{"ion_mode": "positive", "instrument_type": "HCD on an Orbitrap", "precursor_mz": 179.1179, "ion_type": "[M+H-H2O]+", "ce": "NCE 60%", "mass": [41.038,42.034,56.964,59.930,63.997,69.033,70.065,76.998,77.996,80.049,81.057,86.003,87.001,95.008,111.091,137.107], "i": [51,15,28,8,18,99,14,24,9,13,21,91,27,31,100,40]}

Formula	C10H16N2O2
Rdbe	4
Groups	carboxylic acid; pyrazole
Name	3-(3,4,5-Trimethyl-pyrazol-1-yl)-butyric acid
Smiles	Cc1c(C)nn(C(C)CC(=O)O)c1C
